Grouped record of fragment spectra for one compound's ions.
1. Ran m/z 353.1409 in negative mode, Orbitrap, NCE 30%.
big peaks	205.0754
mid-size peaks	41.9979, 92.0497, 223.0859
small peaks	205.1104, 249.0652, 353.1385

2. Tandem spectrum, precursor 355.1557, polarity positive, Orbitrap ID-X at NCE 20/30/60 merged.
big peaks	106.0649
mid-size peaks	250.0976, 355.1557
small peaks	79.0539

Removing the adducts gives 354.1482 from 353.1409 as [M-H]-, 354.1484 from 355.1557 as [M+H]+.
Q: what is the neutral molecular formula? C22H18N4O. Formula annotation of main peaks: from the [M-H]- precursor, 41.9979 CNO-. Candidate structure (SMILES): O=C(NCCc1ccncc1)c1cc(-c2ccccn2)nc2ccccc12.
